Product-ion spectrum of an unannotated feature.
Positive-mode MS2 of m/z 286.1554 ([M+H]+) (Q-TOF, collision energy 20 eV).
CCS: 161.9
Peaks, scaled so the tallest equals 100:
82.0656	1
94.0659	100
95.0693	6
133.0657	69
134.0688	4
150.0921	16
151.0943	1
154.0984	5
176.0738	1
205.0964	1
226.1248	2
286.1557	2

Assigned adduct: [M+H]+. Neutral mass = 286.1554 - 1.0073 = 285.1481 Da.
Taking C16H19N3O2 from the 22 candidates at 10 ppm (+1.4 ppm error, RDBE 9).
Diagnostic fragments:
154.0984 C7H12N3O+, loss of C9H8O
150.0921 C9H12NO+, loss of C7H8N2O
133.0657 C9H9O+, loss of C7H11N3O
94.0659 C6H8N+, loss of C10H12N2O2
Structural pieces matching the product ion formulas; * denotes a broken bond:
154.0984 *NC(=O)NCc1cccn1C
150.0921 *NC1c2ccccc2CC1O
133.0657 *C1c2ccccc2CC1O
94.0659 *Cc1cccn1C
Annotation: Cn1cccc1CNC(=O)NC1c2ccccc2CC1O, C16H19N3O2
